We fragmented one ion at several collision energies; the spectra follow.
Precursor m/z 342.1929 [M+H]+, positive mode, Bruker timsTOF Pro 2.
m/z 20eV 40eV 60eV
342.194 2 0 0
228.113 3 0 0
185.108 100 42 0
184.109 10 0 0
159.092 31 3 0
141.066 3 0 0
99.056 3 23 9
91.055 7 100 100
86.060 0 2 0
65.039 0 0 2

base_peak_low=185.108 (C12H13N2+); base_peak_high=91.055 (C7H7+)
- MS2 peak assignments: 185.108 C12H13N2+; 184.109 C8H14N3O2+; 159.092 C10H11N2+; 99.056 C4H7N2O+; 91.055 C7H7+
- Which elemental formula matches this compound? C18H23N5O2
- What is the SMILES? C1(=O)CCN(C(=O)NC(C)c2cnn(Cc3ccccc3)c2)CCN1
- What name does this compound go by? N-[1-(1-benzyl-1H-pyrazol-4-yl)ethyl]-5-oxo-1,4-diazepane-1-carboxamide
